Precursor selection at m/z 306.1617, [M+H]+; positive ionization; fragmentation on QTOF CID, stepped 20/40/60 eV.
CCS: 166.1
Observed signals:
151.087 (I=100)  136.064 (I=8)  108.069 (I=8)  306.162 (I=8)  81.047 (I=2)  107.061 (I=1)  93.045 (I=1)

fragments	108.069 C6H8N2+
formula	C16H20FN3O2
rdbe	8
smiles	c1(OC)cc(F)ccc1N(C)C(=O)c1cc(C(C)C)n(C)n1
name	N-(4-fluoro-2-methoxyphenyl)-N,1-dimethyl-5-(propan-2-yl)-1H-pyrazole-3-carboxamide
